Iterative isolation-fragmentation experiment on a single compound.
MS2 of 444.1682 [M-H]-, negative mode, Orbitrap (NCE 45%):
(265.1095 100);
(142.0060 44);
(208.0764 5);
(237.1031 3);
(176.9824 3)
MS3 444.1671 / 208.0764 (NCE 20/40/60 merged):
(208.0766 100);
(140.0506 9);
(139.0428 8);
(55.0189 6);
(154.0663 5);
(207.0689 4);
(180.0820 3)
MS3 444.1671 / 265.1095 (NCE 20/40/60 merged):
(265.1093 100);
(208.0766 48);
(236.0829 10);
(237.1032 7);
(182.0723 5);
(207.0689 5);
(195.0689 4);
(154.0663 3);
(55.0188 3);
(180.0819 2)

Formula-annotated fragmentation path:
C24H22N5O4-, minus C9H9NO3 gives C15H13N4O-
{"formula": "C24H23N5O4", "smiles": "COc1cc(NC(=O)N2CCc3c(nc4cc(-c5ccccc5)[nH]n4c3=O)C2)cc(OC)c1"}
